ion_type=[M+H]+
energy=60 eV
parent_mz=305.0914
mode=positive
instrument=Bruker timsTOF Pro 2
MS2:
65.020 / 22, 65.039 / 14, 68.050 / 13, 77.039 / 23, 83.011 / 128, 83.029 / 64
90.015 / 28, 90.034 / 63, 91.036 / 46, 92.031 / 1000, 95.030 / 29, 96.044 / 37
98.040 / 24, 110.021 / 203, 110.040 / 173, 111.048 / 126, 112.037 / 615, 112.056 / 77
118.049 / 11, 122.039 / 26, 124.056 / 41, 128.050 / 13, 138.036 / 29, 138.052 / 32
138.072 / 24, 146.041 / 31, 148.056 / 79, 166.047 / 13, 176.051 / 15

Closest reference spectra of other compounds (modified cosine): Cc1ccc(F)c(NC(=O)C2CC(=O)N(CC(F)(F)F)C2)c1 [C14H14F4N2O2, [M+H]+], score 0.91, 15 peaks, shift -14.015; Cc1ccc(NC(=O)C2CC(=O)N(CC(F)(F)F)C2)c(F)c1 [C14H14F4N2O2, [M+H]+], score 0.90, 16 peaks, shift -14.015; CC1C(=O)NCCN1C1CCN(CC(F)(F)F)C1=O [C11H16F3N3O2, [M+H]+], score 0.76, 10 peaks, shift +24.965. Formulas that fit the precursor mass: C6H12F4N8S (-0.2 ppm), C12H13N6O2P (+1.2 ppm), C13H12F4N2O2 (+2.1 ppm), C7H18Cl2N6O3 (+7.8 ppm), C13H18ClFN2OS (+9.5 ppm); 61 CHNOPSFCl formulas within 10 ppm. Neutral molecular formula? C13H12F4N2O2. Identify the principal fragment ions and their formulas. 148.056 C9H7FN+, 112.056 C6H7FN+, 112.037 C3H5F3N+, 111.048 C6H6FN+, 110.040 C6H5FN+, 110.021 C3H3F3N+, 92.031 C3H4F2N+, 83.011 C2H2F3+. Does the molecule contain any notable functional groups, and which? amide; lactam; benzene ring; trifluoromethyl; aryl fluoride. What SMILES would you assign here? O=C(Nc1ccccc1F)C1CC(=O)N(CC(F)(F)F)C1.
